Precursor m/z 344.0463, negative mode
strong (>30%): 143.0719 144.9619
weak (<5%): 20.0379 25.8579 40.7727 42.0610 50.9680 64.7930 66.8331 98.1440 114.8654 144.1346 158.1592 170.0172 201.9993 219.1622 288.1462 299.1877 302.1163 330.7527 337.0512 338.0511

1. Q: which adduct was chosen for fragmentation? [M-H]-
2. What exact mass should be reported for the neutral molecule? 345.0535
3. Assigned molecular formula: C15H17Cl2NO4
4. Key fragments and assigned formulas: 144.9619 C6H3Cl2-; 143.0719 C7H11O3-
5. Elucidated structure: O1CCC(C(CNC(=O)c2cc(Cl)cc(Cl)c2)C(=O)O)CC1
6. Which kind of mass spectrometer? Bruker timsTOF Pro 2
7. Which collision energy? 60 eV
8. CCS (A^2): 181.3
